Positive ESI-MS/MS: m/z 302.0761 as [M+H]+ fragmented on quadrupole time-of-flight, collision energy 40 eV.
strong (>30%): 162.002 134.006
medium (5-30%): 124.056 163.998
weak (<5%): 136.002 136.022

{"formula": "C15H12FN3OS", "smiles": "CC(NC(=O)c1ccc2ncsc2c1)c1ncccc1F"}
